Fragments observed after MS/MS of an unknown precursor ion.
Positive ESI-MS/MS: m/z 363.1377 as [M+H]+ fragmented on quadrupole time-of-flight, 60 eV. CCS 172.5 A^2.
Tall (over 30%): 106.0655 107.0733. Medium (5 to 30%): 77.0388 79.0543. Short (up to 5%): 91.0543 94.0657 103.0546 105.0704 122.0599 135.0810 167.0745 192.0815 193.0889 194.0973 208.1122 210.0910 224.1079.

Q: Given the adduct [M+H]+, what is the neutral mass? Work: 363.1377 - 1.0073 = 362.1304 Da.
Taking C18H22N2O4S from the 101 candidates at 10 ppm (+1.1 ppm error, RDBE 9).
Identify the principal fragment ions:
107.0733 C7H9N+, loss of C11H14NO4S
106.0655 C7H8N+, loss of C11H15NO4S
103.0546 C8H7+, loss of C10H16N2O4S
79.0543 C6H7+, loss of C12H16N2O4S
77.0388 C6H5+, loss of C12H18N2O4S; phenyl
Substructures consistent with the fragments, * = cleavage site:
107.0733 *N(C)c1ccccc1
106.0655 *N(C)c1ccccc1
79.0543 *c1ccccc1
77.0388 *c1ccccc1
Assigned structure COc1ccc(CCNC(C)=O)cc1S(=O)(=O)N(C)c1ccccc1; molecular formula C18H22N2O4S.
